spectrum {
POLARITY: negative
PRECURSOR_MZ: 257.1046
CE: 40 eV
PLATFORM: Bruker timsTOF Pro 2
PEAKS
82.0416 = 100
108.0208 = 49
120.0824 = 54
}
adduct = [M-H]-
neutral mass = 258.1117
formula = C13H14N4O2
fragments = 120.0824 C8H10N-, 108.0208 C4H2N3O-, 82.0416 C3H4N3-
smiles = CCc1ccc(NC(=O)C(=O)Nc2cc[nH]n2)cc1
